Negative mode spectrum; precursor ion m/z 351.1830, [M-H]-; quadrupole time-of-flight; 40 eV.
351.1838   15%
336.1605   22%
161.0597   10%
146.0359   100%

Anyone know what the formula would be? C20H24N4O2
Annotation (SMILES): COc1cccc(C2CCN(Cc3nc4ccc(OC)nc4[nH]3)CC2)c1
